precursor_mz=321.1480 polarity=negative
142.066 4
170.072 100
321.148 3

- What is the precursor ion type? [M-H]-
- Computed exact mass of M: 322.1542
- Candidate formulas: C14H27FN2OS2 (+1.2 ppm), C17H18N6O (+3.3 ppm), C9H19F5N6O (+3.8 ppm), C9H22N8O3S (+5.3 ppm), C16H28ClFOS (+6.0 ppm); 37 CHNOPSFCl formulas within 10 ppm
- Molecular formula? C17H18N6O
- What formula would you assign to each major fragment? 170.072 C10H8N3-
- Connectivity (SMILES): c1cccc(-c2ccc(NC(=O)NCCCn3ccnc3)nn2)c1
- MS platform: Bruker timsTOF Pro 2
- Energy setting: 20/40/60 eV combined
- CCS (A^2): 198.2
